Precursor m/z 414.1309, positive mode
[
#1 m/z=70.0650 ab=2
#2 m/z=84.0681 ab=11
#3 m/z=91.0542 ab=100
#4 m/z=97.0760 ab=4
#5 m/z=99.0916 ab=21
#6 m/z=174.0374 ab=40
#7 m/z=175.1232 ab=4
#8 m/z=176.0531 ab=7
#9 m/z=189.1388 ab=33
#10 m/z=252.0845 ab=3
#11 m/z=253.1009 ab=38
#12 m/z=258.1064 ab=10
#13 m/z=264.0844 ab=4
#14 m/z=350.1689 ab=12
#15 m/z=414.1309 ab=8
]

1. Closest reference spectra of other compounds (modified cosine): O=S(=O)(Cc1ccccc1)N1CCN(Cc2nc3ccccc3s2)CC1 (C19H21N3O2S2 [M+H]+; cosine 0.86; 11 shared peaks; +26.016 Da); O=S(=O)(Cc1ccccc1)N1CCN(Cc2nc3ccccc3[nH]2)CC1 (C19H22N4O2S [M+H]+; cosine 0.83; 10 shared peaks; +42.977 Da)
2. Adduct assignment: [M+H]+
3. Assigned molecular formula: C21H23N3O2S2
4. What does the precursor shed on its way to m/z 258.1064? C7H8O2S
5. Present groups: tertiary amine, sulfonamide, benzene ring, piperazine, thiazole
6. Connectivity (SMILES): S(=O)(=O)(Cc1ccccc1)N1CCN(Cc2nc(-c3ccccc3)cs2)CC1
7. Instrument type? Orbitrap ID-X
8. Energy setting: 30% (normalized)
